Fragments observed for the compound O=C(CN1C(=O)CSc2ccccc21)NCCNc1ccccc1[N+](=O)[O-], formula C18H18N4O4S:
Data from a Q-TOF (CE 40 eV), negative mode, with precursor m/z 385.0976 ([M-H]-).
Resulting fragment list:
(133.0412 100%)
(164.0175 63%)
(117.0466 49%)
(134.0069 39%)
(121.0408 33%)
(132.0328 31%)
(144.0570 30%)
(137.0359 20%)
